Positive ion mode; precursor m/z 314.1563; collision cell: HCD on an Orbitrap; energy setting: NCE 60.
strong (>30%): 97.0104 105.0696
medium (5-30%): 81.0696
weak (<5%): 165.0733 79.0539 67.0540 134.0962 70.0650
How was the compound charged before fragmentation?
[M+H]+
Suggest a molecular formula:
C19H23NOS
Substructure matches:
amide; benzene ring; thiophene
Output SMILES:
Cc1cccc(CC(=O)NCC2(c3ccsc3)CCCC2)c1
